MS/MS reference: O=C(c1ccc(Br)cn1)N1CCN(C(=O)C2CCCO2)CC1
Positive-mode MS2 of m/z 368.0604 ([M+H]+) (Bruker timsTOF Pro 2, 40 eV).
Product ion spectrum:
226.983 100
270.024 30
183.940 24
155.945 19
252.014 8
182.956 8
252.997 7
71.050 6
173.956 3
Collision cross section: 171.2
